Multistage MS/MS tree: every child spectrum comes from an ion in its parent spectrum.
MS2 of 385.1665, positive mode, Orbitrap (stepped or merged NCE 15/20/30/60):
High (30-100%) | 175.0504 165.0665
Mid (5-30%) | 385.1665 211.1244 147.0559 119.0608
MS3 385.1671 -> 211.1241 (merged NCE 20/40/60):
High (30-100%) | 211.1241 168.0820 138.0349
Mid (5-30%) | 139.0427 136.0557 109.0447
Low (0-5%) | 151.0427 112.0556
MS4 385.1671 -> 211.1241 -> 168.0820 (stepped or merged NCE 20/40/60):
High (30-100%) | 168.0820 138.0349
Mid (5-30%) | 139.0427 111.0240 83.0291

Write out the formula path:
C20H22FN4O3+ -(C9H6N2O2)-> C11H16FN2O+ -(C2H5N)-> C9H11FNO+
Precursor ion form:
[M+H]+
Identify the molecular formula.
C20H21FN4O3
Best-matching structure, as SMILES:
COc1cc(F)ccc1N1CCN(C(=O)c2ccc3[nH]c(=O)n(C)c3c2)CC1
Name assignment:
6-[4-(4-fluoro-2-methoxyphenyl)piperazine-1-carbonyl]-1-methyl-2,3-dihydro-1H-1,3-benzodiazol-2-one
